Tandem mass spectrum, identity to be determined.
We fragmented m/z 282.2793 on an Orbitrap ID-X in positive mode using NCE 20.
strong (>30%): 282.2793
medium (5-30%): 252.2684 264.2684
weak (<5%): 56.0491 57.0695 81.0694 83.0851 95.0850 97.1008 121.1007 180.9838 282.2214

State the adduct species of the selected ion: [M+H-H2O]+. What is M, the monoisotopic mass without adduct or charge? 299.2824. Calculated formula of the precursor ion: C18H36NO+. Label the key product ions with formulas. 264.2684 C18H34N+, 252.2684 C17H34N+. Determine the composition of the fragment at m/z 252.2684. C17H34N+. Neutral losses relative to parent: H2O (water) to 264.2684; CH2O (formaldehyde) to 252.2684. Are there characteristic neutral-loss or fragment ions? 264.2684 = d18:1 sphingoid base; 57.0695 = butyl cation. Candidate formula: C18H37NO2. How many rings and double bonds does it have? 1. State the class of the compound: Organonitrogen compounds / Amines. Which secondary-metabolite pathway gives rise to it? Fatty acids; Sphingolipids. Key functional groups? alcohol; primary amine; long alkyl chain. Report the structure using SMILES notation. CCCCCCCCCCCCCC=CC(O)C(N)CO. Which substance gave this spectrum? sphingosine. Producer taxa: Homo sapiens.
